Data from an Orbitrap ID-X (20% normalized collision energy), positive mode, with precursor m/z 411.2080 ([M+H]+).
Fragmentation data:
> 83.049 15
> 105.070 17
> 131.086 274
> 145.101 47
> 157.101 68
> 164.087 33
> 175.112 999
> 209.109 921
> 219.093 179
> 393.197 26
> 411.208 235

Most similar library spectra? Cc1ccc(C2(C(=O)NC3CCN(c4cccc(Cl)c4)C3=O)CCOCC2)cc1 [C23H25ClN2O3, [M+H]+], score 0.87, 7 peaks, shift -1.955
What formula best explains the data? C24H27FN2O3
Assign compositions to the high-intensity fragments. 219.093 C12H12FN2O+; 209.109 C11H14FN2O+; 175.112 C12H15O+; 164.087 C10H11FN+; 157.101 C12H13+; 145.101 C11H13+; 131.086 C10H11+
Sum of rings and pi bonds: 12
Any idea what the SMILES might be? c1(C2(C(=O)NC3CCCN(c4ccccc4F)C3=O)CCOCC2)ccccc1C
